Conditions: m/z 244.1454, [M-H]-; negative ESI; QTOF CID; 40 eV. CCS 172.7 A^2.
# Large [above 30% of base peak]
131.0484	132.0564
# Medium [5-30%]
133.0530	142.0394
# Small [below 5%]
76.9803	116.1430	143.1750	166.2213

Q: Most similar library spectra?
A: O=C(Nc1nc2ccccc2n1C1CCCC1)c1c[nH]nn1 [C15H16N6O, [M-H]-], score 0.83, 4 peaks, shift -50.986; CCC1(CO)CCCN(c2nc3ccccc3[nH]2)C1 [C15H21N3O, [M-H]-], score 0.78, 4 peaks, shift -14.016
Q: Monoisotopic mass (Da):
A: 245.1528
Q: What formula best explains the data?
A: C14H19N3O
Q: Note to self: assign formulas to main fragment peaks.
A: 132.0564 C7H6N3-
Q: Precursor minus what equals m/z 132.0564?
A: C7H12O
Q: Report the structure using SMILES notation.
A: c1(NCCC2CCOC2C)nc2ccccc2[nH]1
